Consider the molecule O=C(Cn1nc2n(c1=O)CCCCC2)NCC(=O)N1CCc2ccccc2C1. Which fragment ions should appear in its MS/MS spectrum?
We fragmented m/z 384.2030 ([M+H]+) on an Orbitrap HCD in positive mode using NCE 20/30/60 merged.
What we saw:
High (over 30%): 166.0975 [C8H12N3O+]; 134.0963 [C9H12N+]; 194.0923 [C9H12N3O2+]
Mid (5 to 30%): 251.1138 [C11H15N4O3+]; 223.1190 [C10H15N4O2+]; 96.0805
Low (up to 5%): 105.0697 [C8H9+]; 117.0697 [C9H9+]
